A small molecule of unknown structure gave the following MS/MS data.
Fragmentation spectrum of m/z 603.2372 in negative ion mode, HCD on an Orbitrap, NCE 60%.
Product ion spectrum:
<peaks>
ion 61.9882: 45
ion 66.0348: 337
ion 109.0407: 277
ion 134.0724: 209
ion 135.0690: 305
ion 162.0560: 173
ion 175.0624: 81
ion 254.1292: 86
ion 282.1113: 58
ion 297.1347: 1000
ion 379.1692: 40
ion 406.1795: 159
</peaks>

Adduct [M+HCOO]- -> M = 603.2372 - 44.9982 = 558.2390 Da
231 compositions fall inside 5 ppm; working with C30H31FN6O4 (-0.2 ppm; RDBE 18).
Can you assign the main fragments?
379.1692 C20H20FN6O-, loss of C11H12O5
254.1292 C15H16N3O-, loss of C16H16FN3O5
162.0560 C9H8NO2-, loss of C22H24FN5O4
134.0724 C7H8N3-, loss of C24H24FN3O6
109.0407 C5H5N2O-, loss of C26H27FN4O5
66.0348 C4H4N-, loss of C27H28FN5O6
Give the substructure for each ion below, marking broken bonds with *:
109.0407 *N(*)C(=O)c1ccc[nH]1
66.0348 *c1ccc[nH]1
What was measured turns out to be COc1c(C)cc(NC(=O)c2nn(Cc3ccc(F)cc3)c3c2CN(C(=O)c2ccc[nH]2)CC3(C)C(N)=O)cc1C, i.e. C30H31FN6O4.
